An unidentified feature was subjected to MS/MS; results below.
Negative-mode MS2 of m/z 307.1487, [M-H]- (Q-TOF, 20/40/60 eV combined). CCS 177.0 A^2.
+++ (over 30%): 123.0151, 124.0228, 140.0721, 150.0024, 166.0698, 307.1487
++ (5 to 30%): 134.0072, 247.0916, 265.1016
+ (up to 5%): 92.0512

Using [M-H]-, the arithmetic 307.1487 + 1.0073 gives 308.1560 Da for M.
Of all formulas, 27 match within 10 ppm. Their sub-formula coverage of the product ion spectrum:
C16H24N2O2S +0.4 ppm, 100%
C11H25ClN6S +3.2 ppm, 83%
C13H25FN2O3S -3.3 ppm, 70%
C12H20N8S +9.1 ppm, 59%
Record: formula C16H24N2O2S; mass accuracy +0.4 ppm; RDBE 6; chosen by fragment support.
Diagnostic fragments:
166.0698 C9H12NS-, loss of C7H11NO2
150.0024 C7H4NOS-, loss of C9H19NO
140.0721 C7H10NO2-, loss of C9H13NS
124.0228 C6H6NS-, loss of C10H17NO2
123.0151 C6H5NS-, loss of C10H18NO2
Fragmentation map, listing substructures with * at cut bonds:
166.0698 *Nc1ccccc1SC(C)C
150.0024 *Sc1ccccc1NC(*)=O
140.0721 *C(=O)CNC(=O)C(C)(C)C
124.0228 *Nc1ccccc1S*
All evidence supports C16H24N2O2S with the connectivity CC(C)Sc1ccccc1NC(=O)CNC(=O)C(C)(C)C.
